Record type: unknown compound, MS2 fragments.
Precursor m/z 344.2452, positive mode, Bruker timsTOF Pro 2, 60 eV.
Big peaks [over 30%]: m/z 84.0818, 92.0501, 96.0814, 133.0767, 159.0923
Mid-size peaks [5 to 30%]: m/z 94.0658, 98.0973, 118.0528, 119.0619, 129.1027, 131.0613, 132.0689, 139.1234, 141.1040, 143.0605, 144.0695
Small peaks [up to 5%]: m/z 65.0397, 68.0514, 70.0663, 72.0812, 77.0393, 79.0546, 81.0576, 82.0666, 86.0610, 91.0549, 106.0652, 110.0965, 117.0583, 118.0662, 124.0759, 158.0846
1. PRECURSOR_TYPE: [M+H]+
2. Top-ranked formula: C19H29N5O
3. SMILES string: CC(NC1CCN(CC(=O)N(C)C)CC1)c1nc2ccccc2n1C
4. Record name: N,N-dimethyl-2-(4-{[1-(1-methyl-1H-1,3-benzodiazol-2-yl)ethyl]amino}piperidin-1-yl)acetamide
